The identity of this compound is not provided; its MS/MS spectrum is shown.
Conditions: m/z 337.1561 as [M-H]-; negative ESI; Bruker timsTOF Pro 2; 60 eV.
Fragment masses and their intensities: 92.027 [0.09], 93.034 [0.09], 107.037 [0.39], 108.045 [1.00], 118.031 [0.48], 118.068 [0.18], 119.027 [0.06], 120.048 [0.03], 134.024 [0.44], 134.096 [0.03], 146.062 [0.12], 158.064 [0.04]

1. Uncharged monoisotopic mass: 338.1630
2. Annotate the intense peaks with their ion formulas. 146.062 C9H8NO-, 134.024 C7H4NO2-, 118.068 C8H8N-, 118.031 C7H4NO-, 108.045 C6H6NO-, 107.037 C6H5NO-, 93.034 C6H5O-, 92.027 C6H4O-
3. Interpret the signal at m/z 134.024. C7H4NO2-
4. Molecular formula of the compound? C20H22N2O3
5. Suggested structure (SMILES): CC(C)c1cccc(N2CC(C(=O)Nc3ccccc3O)CC2=O)c1
